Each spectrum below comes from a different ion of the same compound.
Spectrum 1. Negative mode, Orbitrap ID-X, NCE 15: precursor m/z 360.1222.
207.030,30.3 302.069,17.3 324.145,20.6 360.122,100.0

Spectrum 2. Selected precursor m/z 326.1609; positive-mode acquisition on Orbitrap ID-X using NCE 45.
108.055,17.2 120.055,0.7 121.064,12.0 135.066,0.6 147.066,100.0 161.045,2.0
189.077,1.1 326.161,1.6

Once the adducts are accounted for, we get 325.1528 from 360.1222 as [M+Cl]-, 325.1536 from 326.1609 as [M+H]+.
{"formula": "C17H19N5O2", "fragments": "from the [M+H]+ precursor, 147.066 C7H7N4+; 121.064 C8H9O+", "smiles": "c1ccc(CNC(=O)CCNc2cnc3cnccn23)cc1OC", "name": "3-({IMIDAZO[1,2-A]PYRAZIN-3-YL}AMINO)-N-[(3-METHOXYPHENYL)METHYL]PROPANAMIDE"}
